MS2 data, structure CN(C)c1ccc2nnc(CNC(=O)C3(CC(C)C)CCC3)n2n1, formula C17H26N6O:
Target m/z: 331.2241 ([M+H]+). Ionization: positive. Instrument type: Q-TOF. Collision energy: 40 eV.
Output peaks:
below 5% at m/z 111.117 [C8H15+] / 93.045.
5-30% at m/z 193.120 [C8H13N6+] / 164.094 [C7H10N5+].
above 30% of base peak at m/z 176.094 [C8H10N5+] / 69.070 [C5H9+].
CCS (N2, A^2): 183.7
